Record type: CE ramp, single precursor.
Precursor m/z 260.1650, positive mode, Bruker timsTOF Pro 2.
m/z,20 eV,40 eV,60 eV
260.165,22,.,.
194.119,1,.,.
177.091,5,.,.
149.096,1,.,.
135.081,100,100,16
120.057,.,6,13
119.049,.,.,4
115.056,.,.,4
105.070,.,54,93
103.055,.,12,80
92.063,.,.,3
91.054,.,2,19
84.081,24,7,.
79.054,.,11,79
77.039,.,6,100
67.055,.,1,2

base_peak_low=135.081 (C9H11O+); base_peak_high=77.039 (C6H5+)
Which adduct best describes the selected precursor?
[M+H-H2O]+
Identify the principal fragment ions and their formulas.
135.081 C9H11O+; 120.057 C8H8O+; 105.070 C8H9+; 103.055 C8H7+; 91.054 C7H7+; 84.081 C5H10N+; 79.054 C6H7+; 77.039 C6H5+
Determine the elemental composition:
C16H23NO3
Which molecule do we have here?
3-(2-methoxyphenyl)-N-[(1r,3s)-3-hydroxy-3-methylcyclobutyl]butanamide
Write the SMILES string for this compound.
COc1ccccc1C(C)CC(=O)NC1CC(C)(O)C1
